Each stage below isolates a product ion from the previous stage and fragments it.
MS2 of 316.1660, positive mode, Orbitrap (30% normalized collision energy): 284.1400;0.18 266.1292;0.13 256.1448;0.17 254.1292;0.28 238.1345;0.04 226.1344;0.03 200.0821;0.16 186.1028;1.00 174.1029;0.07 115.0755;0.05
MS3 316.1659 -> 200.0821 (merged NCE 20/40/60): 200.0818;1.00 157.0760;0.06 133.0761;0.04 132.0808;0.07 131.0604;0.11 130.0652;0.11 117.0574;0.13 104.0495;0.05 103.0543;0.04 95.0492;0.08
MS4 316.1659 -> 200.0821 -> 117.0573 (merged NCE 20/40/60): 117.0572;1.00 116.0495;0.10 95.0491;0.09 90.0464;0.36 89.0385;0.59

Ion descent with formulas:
C17H22N3O3+ -(C6H12O2)-> C11H10N3O+
Q: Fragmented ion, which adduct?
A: [M+H]+
Q: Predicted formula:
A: C17H21N3O3
Q: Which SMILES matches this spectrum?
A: COC1(C(=O)Nc2cc(C)n(-c3ccccc3)n2)CCOCC1
